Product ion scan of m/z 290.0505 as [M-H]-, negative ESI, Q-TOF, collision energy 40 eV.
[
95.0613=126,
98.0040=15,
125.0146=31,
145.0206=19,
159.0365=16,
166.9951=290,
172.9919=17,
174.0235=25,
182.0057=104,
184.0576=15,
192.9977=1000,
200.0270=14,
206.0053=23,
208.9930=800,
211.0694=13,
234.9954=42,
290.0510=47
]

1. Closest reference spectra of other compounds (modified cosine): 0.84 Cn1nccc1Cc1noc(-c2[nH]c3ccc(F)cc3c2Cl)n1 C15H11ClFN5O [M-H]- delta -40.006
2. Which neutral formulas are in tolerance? C14H11ClFN3O (+1.1 ppm), C16H15Cl2N (-1.3 ppm), C14H14ClN3S (-6.6 ppm), C9H13F4NO3S (+8.8 ppm), C15H14FNS2 (+9.0 ppm); 47 CHNOPSFCl formulas within 10 ppm
3. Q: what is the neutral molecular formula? C14H11ClFN3O
4. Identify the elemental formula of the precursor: C14H10ClFN3O-
5. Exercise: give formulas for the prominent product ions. 234.9954 C10H3ClFN3O-, 166.9951 C8H3ClFN-, 95.0613 C5H7N2-
6. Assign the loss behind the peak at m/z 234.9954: C4H7
7. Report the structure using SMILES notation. Fc1ccc2[nH]c(-c3nc(CC4CC4)no3)c(Cl)c2c1
